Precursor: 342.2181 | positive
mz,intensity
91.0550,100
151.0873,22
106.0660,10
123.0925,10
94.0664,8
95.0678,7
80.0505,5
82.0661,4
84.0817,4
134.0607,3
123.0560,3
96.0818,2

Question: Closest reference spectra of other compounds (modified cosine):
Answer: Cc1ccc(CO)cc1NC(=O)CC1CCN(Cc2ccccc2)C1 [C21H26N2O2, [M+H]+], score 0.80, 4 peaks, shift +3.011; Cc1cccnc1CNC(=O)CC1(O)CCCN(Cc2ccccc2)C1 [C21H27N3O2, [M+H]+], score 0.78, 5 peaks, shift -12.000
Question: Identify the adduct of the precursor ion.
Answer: [M+H]+
Question: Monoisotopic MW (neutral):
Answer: 341.2103
Question: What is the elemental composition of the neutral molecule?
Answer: C20H27N3O2
Question: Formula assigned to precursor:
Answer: C20H28N3O2+
Question: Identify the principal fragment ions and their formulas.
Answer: 151.0873 C8H11N2O+; 123.0925 C7H11N2+; 106.0660 C7H8N+; 94.0664 C6H8N+; 91.0550 C7H7+; 84.0817 C5H10N+; 82.0661 C5H8N+; 80.0505 C5H6N+
Question: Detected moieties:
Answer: amide, secondary amine, benzene ring, piperidine
Question: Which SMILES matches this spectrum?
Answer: CC(C)CN(Cc1ccccc1)C(=O)c1cc(C2CCNCC2)no1
Question: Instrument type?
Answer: Bruker timsTOF Pro 2
Question: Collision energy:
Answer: 60 eV
Question: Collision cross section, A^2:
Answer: 193.3
